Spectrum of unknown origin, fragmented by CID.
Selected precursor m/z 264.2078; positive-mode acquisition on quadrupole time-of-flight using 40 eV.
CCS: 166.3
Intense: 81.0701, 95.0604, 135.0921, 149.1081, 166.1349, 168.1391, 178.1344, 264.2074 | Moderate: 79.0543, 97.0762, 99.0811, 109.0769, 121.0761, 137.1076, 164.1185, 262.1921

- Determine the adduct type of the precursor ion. [M+H]+
- Molecular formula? C15H25N3O
- What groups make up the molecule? tertiary amine; piperidine; pyrazole
- Inferred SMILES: Cc1cc(C2CCCN(CC3CCCCO3)C2)n[nH]1
- Compound: 3-(5-methyl-1H-pyrazol-3-yl)-1-[(oxan-2-yl)methyl]piperidine
